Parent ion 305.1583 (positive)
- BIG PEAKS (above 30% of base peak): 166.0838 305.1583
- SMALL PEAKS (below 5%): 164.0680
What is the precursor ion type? [M+H]+. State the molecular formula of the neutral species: C13H19F3N4O. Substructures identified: amide, tertiary amine, piperidine, pyrazole, trifluoromethyl. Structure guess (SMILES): CC(C(=O)NC1CCN(CC(F)(F)F)CC1)n1cccn1. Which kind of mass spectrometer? Orbitrap ID-X. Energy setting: NCE 20%.
